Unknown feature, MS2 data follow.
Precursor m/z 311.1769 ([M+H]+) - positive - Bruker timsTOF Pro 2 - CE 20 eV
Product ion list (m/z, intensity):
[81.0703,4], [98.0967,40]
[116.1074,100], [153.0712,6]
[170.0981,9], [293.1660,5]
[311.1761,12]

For [M+H]+ the neutral molecule weighs 311.1769 - 1.0073 = 310.1696.
Mass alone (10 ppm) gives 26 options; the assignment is C16H23FN2O3, error +1.1 ppm, RDBE 6.
Product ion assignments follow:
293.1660 C16H22FN2O2+, loss of water (H2O)
170.0981 C9H13FNO+, loss of C7H11NO2
153.0712 C9H10FO+, loss of C7H14N2O2
116.1074 C6H14NO+, loss of C10H10FNO2
98.0967 C6H12N+, loss of C10H12FNO3
81.0703 C6H9+, loss of C10H15FN2O3
Fragment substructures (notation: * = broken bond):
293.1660 *C1CCCCC1NC(=O)NCCc1ccc(F)c(OC)c1
170.0981 *NCCc1ccc(F)c(OC)c1
153.0712 *CCc1ccc(F)c(OC)c1
116.1074 *NC1CCCCC1O
Structure: COc1cc(CCNC(=O)NC2CCCCC2O)ccc1F (C16H23FN2O3).
